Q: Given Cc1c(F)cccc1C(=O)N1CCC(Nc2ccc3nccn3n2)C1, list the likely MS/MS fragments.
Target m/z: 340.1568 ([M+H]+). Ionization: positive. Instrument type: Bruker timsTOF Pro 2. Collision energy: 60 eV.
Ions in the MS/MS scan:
- (109.0454 100) (C7H6F+)
- (137.0402 65) (C8H6FO+)
- (135.0673 53)
- (120.0562 12)
- (108.0562 11)
- (83.0295 10)
- (96.0450 8) (C5H6NO+)
- (94.0402 7)
- (81.0451 6) (C4H5N2+)
- (78.0345 6)
- (106.0530 6)
- (161.0831 5)
- (173.0830 4)
- (206.0981 4) (C12H13FNO+)
- (84.0563 4)
CCS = 182.2
